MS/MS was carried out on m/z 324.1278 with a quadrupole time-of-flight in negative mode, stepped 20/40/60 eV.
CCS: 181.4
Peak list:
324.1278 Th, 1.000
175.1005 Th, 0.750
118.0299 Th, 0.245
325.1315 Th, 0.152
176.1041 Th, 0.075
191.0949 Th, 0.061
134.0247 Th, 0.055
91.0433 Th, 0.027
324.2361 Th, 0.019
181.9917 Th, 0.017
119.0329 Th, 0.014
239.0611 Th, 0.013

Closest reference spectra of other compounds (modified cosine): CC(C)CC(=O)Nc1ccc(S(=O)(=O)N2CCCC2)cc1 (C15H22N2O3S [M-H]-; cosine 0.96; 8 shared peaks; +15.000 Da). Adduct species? [M-H]-. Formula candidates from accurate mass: C16H23NO4S (+0.9 ppm), C19H20ClN3 (+1.5 ppm), C17H19N5S (-3.2 ppm), C11H24ClN5O2S (+3.5 ppm), C12H22F2N3O3P (-4.9 ppm); 37 CHNOPSFCl formulas within 10 ppm. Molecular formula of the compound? C16H23NO4S. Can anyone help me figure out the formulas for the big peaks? 175.1005 C11H13NO-, 118.0299 C7H4NO-. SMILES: CCC(C)C(=O)Nc1ccc(S(=O)(=O)CC2CCCO2)cc1.
